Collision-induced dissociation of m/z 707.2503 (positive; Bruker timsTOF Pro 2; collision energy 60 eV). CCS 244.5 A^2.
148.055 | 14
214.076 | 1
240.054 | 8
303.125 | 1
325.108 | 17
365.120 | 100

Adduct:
[2M+Na]+
From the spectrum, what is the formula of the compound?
C15H17F3N4O2
Does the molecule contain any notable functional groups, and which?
alcohol; urea; benzene ring; pyrazole; aryl fluoride
Report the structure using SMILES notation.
Cc1cc(NC(=O)N(CCO)CC(F)F)nn1-c1cccc(F)c1
